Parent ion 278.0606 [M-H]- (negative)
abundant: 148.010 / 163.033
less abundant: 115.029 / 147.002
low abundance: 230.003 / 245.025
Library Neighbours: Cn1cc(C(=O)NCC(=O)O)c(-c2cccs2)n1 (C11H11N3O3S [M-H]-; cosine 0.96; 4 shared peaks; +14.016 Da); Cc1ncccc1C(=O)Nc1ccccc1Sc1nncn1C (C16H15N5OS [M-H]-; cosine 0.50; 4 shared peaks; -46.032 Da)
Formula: C12H13N3O3S
Fragments: 163.033 C8H7N2S-, 148.010 C7H4N2S-, 147.002 C7H3N2S-
Rdbe: 8
Smiles: OC(=O)C(C)NC(=O)c1cn(C)nc1-c1cccs1
Instrument: Bruker timsTOF Pro 2
Collision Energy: 40 eV
Ccs: 174.5
